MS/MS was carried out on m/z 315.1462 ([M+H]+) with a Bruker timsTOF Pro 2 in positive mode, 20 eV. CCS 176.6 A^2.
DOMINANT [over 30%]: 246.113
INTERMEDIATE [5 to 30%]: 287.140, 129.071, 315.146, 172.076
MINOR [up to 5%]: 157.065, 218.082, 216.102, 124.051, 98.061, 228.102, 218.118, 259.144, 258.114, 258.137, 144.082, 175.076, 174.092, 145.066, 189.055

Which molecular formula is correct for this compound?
C16H18N4O3
Elucidated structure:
O=C(O)C1CN(C(=O)CCn2ccnn2)CC1c1ccccc1
